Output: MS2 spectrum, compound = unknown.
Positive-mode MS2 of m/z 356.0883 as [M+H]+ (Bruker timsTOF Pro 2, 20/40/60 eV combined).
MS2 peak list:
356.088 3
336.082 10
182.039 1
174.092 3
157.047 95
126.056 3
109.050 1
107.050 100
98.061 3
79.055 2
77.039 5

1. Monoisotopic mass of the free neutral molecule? 355.0802
2. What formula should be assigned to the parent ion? C15H16F2N3O3S+
3. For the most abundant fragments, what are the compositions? 336.082 C15H15FN3O3S+, 157.047 C8H7F2O+, 77.039 C6H5+
4. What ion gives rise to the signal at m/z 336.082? C15H15FN3O3S+
5. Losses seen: FH (hydrogen fluoride) to 336.082
6. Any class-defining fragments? 77.039 = phenyl
7. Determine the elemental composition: C15H15F2N3O3S
8. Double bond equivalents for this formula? 9
9. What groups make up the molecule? lactam, thioether, benzene ring
10. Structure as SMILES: O=C1CCCN1Cc1nnc(SCc2ccc(OC(F)F)cc2)o1
11. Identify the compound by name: 1-{[5-({[4-(difluoromethoxy)phenyl]methyl}sulfanyl)-1,3,4-oxadiazol-2-yl]methyl}pyrrolidin-2-one
